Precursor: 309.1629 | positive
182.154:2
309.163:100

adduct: [M+H]+
neutral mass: 308.1558
formula: C16H24N2O2S
smiles: O=C(NCC1CCN(C2CCOCC2)CC1)c1cccs1
instrument: Orbitrap ID-X
collision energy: NCE 20
